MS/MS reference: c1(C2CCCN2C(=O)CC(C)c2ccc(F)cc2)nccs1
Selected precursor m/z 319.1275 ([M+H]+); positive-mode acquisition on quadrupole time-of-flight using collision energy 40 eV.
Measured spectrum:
70.066:58.6 <C4H8N+>
77.039:3.0
86.006:67.8 <C3H4NS+>
103.055:20.5 <C8H7+>
109.045:5.1 <C7H6F+>
123.014:9.0 <C6H5NS+>
123.061:100.0 <C8H8F+>
126.038:3.6
136.022:2.6 <C7H6NS+>
138.038:55.2 <C7H8NS+>
155.064:6.1 <C7H11N2S+>
